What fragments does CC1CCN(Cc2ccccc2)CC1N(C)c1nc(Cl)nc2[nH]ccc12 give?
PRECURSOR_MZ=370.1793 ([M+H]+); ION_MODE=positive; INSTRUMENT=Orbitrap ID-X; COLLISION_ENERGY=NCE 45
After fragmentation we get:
```text
69.0697 ... 2 = C5H9+;
91.0540 ... 100 = C7H7+;
120.0806 ... 3 = C8H10N+;
188.1433 ... 61 = C13H18N+;
201.1008 ... 3 = C10H11N5+;
243.1480 ... 8 = C13H17N5+;
334.2026 ... 2 = C20H24N5+;
370.1789 ... 10 = C20H25ClN5+
```
